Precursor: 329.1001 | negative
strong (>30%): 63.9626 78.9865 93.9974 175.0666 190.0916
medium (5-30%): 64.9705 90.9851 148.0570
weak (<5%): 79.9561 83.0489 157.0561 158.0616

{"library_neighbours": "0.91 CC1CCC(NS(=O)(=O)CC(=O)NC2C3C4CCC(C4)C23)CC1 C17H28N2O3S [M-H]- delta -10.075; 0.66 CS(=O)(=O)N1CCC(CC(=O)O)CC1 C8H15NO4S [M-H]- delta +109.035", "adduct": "[M-H]-", "candidate_formulas": "C14H22N2O3S2 (+0.6 ppm), C19H19FO2S (-4.9 ppm), C10H18N8OS2 (+8.7 ppm); 71 CHNOPSFCl formulas within 10 ppm", "formula": "C14H22N2O3S2", "smiles": "CC1CCC(NS(=O)(=O)CC(=O)NCc2cccs2)CC1", "instrument": "Bruker timsTOF Pro 2", "collision_energy": "60 eV", "ccs": "182.0"}
